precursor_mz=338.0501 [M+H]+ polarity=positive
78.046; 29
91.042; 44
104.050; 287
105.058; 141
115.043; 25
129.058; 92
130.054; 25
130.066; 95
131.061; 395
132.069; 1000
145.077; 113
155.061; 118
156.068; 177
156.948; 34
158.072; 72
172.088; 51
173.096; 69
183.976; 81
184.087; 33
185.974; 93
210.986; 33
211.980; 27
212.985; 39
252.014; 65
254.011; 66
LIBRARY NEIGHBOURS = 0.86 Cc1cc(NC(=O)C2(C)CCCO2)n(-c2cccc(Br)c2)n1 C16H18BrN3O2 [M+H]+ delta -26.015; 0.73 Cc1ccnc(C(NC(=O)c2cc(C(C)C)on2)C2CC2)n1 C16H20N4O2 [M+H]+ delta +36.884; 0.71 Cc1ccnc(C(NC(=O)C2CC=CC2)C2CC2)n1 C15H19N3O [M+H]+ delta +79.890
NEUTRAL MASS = 337.0426
FORMULA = C14H16BrN3O2
FRAGMENTS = 252.014 C10H11BrN3+, 184.087 C11H10N3+, 172.088 C10H10N3+, 156.068 C10H8N2+, 155.061 C10H7N2+
SMILES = COCCC(=O)Nc1cc(C)nn1-c1cccc(Br)c1
INSTRUMENT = Bruker timsTOF Pro 2
COLLISION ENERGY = 60 eV
CCS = 165.8
